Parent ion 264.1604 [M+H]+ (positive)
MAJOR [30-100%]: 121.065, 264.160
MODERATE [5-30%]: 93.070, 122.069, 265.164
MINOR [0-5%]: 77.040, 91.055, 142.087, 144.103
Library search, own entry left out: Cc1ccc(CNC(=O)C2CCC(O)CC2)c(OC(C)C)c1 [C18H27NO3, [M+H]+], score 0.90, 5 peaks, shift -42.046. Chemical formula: C15H21NO3. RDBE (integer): 6. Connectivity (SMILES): CC1CC(C(=O)O)CN(Cc2ccc(CO)cc2)C1. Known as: 1-{[4-(hydroxymethyl)phenyl]methyl}-5-methylpiperidine-3-carboxylic acid. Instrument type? Bruker timsTOF Pro 2. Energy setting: 20 eV. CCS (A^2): 166.2.
